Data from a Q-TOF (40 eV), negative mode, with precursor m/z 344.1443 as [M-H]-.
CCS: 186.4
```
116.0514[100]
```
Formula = C18H23N3O2S
Smiles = CSC1(CNC(=O)c2cc(C)n(-c3ccccc3)n2)CCOCC1
